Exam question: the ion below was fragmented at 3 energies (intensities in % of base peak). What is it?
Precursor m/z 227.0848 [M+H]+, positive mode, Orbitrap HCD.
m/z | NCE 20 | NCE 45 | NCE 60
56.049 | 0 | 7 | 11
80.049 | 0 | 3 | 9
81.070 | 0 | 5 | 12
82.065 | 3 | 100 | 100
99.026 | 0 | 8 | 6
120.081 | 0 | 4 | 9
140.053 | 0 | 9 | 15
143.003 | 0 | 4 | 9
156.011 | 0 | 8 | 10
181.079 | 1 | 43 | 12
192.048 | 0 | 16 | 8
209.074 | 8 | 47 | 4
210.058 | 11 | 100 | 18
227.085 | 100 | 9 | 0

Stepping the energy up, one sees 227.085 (C10H15N2O2S+) lose its lead to 82.065 (C5H8N+).
Main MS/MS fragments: 210.058 C10H12NO2S+; 209.074 C10H13N2OS+; 192.048 C10H10NOS+; 181.079 C9H13N2S+; 156.011 C6H6NO2S+; 140.053 C7H10NS+; 82.065 C5H8N+; 81.070 C6H9+. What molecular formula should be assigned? C10H14N2O2S. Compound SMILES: C1CC(Cc2nc(C(=O)O)cs2)CCN1.
